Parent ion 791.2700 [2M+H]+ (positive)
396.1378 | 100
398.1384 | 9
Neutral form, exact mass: 395.1304
Which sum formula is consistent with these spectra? C21H21N3O3S
Annotate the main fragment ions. 396.1378 C21H22N3O3S+
MS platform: Bruker timsTOF Pro 2
Collision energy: 40 eV
CCS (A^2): 274.7
